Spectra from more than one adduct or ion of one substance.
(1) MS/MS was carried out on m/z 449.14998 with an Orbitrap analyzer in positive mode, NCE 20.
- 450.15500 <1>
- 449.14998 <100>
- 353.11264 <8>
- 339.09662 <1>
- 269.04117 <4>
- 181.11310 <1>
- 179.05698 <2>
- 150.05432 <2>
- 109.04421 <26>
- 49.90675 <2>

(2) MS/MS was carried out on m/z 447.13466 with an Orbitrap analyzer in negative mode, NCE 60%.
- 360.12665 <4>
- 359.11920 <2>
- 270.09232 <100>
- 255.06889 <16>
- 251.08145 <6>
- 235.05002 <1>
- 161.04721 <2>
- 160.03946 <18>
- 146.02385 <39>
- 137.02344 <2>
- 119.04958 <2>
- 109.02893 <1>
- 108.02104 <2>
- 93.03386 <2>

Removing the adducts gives 448.1427 from 449.14998 as [M+H]+, 448.1419 from 447.13466 as [M-H]-.
formula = C25H21FN2O5
fragments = from the [M-H]- precursor, 160.03946 C9H6NO2-, 146.02385 C8H4NO2-
smiles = O=C(COc1cccc2c1CCN(Cc1ccc(F)cc1)C2=O)Nc1ccc2c(c1)OCO2
